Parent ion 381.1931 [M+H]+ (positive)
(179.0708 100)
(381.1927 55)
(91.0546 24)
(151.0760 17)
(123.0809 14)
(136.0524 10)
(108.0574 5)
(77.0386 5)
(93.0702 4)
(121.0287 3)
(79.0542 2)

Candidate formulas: C18H33FO3S2 (+0.8 ppm), C12H26FN8O3P (+2.3 ppm), C21H24N4O3 (+2.6 ppm); 66 CHNOPSFCl formulas within 10 ppm
Give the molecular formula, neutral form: C21H24N4O3
Annotate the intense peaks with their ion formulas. 179.0708 C10H11O3+; 151.0760 C9H11O2+; 91.0546 C7H7+
In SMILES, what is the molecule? COc1cc(C(=O)N2CCC(c3nnc4ccccn34)CC2)cc(OC)c1C
MS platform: Bruker timsTOF Pro 2
Which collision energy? 20/40/60 eV combined
Collision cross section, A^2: 194.9
